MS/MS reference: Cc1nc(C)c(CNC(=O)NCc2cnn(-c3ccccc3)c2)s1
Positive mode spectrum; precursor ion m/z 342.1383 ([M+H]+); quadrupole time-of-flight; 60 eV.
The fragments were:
strong (>30%): 126.038 [C6H8NS+] 127.046 [C6H9NS+] 169.044 [C7H9N2OS+]
medium (5-30%): 77.039 [C6H5+] 85.011 114.038 [C5H8NS+] 117.057 130.065 157.077 [C10H9N2+]
weak (<5%): 100.022 [C4H6NS+] 104.050
